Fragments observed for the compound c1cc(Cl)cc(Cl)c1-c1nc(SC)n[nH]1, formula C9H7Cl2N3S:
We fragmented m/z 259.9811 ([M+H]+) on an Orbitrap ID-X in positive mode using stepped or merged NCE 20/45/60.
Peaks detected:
43.0291 (62), 46.9950 (34), 62.0058 (66), 73.9933 (47), 74.0058 (58), 89.0167 (126), 132.9608 (21), 152.0137 (21), 154.0056 (24), 159.9716 (33), 164.0012 (93), 171.9717 (405), 185.9748 (62), 186.9827 (22), 244.9578 (144), 259.9809 (999)
